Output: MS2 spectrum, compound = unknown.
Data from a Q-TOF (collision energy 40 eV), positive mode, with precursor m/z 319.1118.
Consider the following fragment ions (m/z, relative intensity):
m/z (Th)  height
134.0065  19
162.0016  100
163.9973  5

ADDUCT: [M+H]+
FORMULA: C16H18N2O3S
NAME: methyl 1-(1,3-benzothiazole-6-amido)cyclohexane-1-carboxylate
SMILES: COC(=O)C1(NC(=O)c2ccc3ncsc3c2)CCCCC1
